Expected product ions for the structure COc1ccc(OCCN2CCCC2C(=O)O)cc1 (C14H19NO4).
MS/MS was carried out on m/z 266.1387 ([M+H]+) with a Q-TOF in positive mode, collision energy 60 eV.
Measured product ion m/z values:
m/z (Th),Height,Annotation
68.0504,0.09,C4H6N+
70.0660,0.29,C4H8N+
77.0394,0.15,C6H5+
82.0660,0.12,C5H8N+
91.0551,0.14,C7H7+
92.0262,0.08,C6H4O+
94.0657,0.07,C6H8N+
95.0497,0.06,C6H7O+
96.0449,0.06,C5H6NO+
96.0815,1.00,C6H10N+
108.0581,0.04,C7H8O+
123.0443,0.06,C7H7O2+
Collision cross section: 163.2
